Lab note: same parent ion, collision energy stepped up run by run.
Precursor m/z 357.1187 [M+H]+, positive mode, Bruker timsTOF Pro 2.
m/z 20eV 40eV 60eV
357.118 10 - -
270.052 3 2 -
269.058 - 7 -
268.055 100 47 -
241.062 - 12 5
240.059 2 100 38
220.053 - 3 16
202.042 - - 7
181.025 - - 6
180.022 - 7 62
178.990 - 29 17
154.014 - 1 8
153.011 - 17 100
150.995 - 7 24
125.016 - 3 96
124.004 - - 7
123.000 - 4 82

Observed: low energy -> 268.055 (C13H12ClFNO2+) base peak; high energy -> 153.011 (C8H6ClO+) base peak.
FORMULA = C17H19ClF2N2O2
SMILES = O=C(Cc1c(Cl)cccc1C(=O)N1CCC(F)C1)N1CCC(F)C1
